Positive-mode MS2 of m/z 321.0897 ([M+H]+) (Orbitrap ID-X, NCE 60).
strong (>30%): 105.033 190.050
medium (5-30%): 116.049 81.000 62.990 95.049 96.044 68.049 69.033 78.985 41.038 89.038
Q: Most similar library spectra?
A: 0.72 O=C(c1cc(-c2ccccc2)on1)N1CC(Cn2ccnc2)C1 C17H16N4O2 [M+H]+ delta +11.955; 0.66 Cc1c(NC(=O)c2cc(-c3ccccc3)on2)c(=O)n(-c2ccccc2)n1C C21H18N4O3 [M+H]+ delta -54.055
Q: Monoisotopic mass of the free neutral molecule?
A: 320.0831
Q: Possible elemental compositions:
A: C9H19Cl2FN4O3 (+1.9 ppm), C15H16N2O4S (-2.0 ppm), C7H15ClF2N6O4 (+4.0 ppm); 41 CHNOPSFCl formulas within 5 ppm
Q: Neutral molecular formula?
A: C15H16N2O4S
Q: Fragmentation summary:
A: 116.049 C8H6N+; 96.044 C5H6NO+; 81.000 CH5O2S+; 78.985 CH3O2S+; 69.033 C4H5O+; 68.049 C4H6N+; 62.990 CH3OS+; 41.038 C3H5+
Q: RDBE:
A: 9
Q: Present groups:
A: amide, sulfone, benzene ring, pyrrolidine
Q: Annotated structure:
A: C(=O)(c1cc(-c2ccccc2)on1)N1CCC(S(C)(=O)=O)C1
